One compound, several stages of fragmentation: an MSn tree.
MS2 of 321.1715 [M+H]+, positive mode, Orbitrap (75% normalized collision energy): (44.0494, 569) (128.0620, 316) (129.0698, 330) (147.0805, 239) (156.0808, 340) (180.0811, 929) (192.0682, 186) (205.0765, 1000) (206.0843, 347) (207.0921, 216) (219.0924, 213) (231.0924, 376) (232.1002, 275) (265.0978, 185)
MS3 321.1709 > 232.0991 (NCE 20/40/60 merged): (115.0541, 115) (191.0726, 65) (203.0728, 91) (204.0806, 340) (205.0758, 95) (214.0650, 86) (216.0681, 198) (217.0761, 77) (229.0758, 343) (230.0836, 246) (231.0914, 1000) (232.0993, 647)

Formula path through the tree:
C19H21N4O+ -(C3H9N2O)-> C16H12N2+
1. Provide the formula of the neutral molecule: C19H20N4O
2. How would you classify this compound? Phenylpiperidines
3. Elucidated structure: C1(c2ccc(-n3cc4cccc(C(N)=O)c4n3)cc2)CCCNC1
4. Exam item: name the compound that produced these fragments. Niraparib
